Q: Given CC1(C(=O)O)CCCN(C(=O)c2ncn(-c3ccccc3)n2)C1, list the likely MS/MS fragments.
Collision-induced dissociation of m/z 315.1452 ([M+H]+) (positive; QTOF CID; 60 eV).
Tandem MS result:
large (> 30 %)	117.0452, 172.0511
medium (5–30 %)	77.0389, 82.0656, 90.0343, 92.0497, 144.0565
small (≤ 5 %)	89.0387, 96.0809, 97.0886, 145.0400, 190.0616
